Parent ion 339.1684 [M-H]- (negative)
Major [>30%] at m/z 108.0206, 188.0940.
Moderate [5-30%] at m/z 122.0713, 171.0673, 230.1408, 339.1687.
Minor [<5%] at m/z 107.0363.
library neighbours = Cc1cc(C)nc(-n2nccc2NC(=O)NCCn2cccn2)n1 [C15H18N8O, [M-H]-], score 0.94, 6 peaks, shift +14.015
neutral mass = 340.1760
candidate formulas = C16H20N8O (-1.0 ppm), C10H25ClN8O3 (+5.5 ppm), C16H28F3O2P (-6.5 ppm), C16H31ClFO2P (+6.6 ppm), C10H22F2N8O3 (-7.7 ppm); 39 CHNOPSFCl formulas within 10 ppm
formula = C16H20N8O
smiles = Cc1cc(C)nc(-n2nccc2NC(=O)NCCCn2ccnc2)n1
name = 3-[1-(4,6-dimethylpyrimidin-2-yl)-1H-pyrazol-5-yl]-1-[3-(1H-imidazol-1-yl)propyl]urea
instrument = Bruker timsTOF Pro 2
collision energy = stepped 20/40/60 eV
ccs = 197.1
